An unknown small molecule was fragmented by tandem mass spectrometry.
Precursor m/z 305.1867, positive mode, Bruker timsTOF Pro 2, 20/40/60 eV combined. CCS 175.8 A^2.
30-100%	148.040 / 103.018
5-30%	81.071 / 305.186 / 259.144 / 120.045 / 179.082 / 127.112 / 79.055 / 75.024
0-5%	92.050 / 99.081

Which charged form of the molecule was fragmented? [M+H]+
Give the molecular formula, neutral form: C17H24N2O3
Best-matching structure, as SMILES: CCOC1CC(N(C)C(=O)c2ccc(C(N)=O)cc2)C1(C)C
